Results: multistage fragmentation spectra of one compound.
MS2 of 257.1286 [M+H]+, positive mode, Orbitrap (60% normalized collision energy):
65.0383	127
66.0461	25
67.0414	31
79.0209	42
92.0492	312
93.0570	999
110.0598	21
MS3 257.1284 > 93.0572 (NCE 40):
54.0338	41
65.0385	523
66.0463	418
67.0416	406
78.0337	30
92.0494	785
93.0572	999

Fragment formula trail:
C15H17N2O2+ -(C9H10NO2)-> C6H7N+
- Based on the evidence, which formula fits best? C15H16N2O2
- Tentative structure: CCC(=O)Nc1cccc(OCc2cccnc2)c1
